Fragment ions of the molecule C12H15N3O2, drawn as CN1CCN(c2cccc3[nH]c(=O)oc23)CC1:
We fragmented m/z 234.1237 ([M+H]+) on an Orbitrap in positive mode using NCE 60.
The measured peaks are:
-----
42.0337/13 <C2H4N+>
58.0649/100 <C3H8N+>
70.0649/15 <C4H8N+>
72.0805/6 <C4H10N+>
80.0492/16 <C5H6N+>
106.0286/30 <C6H4NO+>
106.0649/7
108.0442/14 <C6H6NO+>
134.0236/49 <C7H4NO2+>
134.0600/13
149.0710/16 <C8H9N2O+>
177.0662/39 <C9H9N2O2+>
-----
